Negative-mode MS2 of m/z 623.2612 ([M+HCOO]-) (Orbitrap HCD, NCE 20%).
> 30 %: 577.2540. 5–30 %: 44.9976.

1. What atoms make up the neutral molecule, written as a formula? C32H38N2O8
2. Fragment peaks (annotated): 577.2540 C32H37N2O8-; 44.9976 CHO2-
3. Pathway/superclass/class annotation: Alkaloids > Tryptophan alkaloids
4. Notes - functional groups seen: ester; methoxy; tertiary amine; benzene ring; indole; piperidine
5. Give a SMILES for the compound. COC(=O)C1C2CC3c4[nH]c5ccccc5c4CCN3CC2CC(OC(=O)c2cc(OC)c(OC)c(OC)c2)C1OC
6. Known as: Deserpidine
7. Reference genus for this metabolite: Rauvolfia
